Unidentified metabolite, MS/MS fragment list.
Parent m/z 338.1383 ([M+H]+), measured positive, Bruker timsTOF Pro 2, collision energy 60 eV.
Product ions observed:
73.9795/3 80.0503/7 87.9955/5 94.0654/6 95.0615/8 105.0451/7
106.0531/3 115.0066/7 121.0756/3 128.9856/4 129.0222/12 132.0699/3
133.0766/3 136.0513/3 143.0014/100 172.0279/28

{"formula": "C15H20ClN5O2", "smiles": "COCC1CN(c2nc(OC)ncc2Cl)CC1c1cnn(C)c1"}
